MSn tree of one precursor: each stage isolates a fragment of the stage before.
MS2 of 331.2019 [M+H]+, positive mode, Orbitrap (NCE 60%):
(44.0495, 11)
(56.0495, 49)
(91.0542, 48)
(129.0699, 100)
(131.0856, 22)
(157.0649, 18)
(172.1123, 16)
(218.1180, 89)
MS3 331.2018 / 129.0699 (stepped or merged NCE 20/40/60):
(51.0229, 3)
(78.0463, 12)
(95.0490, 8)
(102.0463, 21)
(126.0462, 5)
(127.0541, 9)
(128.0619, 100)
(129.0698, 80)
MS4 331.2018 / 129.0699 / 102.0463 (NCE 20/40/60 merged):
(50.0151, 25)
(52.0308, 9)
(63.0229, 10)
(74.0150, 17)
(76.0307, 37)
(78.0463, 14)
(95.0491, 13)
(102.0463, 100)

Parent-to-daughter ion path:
C19H27N2O3+, minus C9H18N2O3 gives C10H9+, minus C2H3 gives C8H6+
Deduce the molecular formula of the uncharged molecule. C19H26N2O3
Identify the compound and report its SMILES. CC(C(=O)NC1CCCC1)N1CC(C(=O)O)C(c2ccccc2)C1
Identify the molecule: rac-(3R,4S)-1-[1-(cyclopentylcarbamoyl)ethyl]-4-phenylpyrrolidine-3-carboxylic acid
